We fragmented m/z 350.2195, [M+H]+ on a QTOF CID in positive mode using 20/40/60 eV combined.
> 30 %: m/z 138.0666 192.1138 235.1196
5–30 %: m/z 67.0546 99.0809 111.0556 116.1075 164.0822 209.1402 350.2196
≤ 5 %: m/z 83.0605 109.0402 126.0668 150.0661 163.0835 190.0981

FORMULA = C17H27N5O3
SMILES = N(C(=O)NC(COC)C1CC1)C1CCN(c2nccn(C)c2=O)CC1
